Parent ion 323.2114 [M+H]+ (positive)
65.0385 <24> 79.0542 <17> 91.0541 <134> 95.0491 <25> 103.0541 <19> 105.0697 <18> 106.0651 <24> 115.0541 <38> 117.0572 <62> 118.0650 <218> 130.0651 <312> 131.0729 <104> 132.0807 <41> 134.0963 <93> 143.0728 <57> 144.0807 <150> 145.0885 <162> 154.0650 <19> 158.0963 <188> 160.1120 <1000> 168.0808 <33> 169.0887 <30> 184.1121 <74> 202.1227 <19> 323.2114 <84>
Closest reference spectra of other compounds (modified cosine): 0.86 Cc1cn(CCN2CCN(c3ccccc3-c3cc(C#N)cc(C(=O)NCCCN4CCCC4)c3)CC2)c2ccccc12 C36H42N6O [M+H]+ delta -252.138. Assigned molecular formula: C21H26N2O. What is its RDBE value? 10. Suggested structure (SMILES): c12ccccc1c(C)c(C)n2CC(O)CNc1ccc(C)c(C)c1. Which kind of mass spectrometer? Orbitrap ID-X, MSn scans merged into one pseudo-MS2. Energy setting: stepped or merged NCE 20/30/40/60.
